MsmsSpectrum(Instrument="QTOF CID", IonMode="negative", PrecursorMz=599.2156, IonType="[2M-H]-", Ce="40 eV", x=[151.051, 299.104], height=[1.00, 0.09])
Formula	C16H16N2O4
Fragments	299.104 C16H15N2O4-; 151.051 C7H7N2O2-
Name	3-[(1-methyl-6-oxo-1,6-dihydropyridin-3-yl)formamido]-2-phenylpropanoic acid
Smiles	Cn1cc(C(=O)NCC(C(=O)O)c2ccccc2)ccc1=O
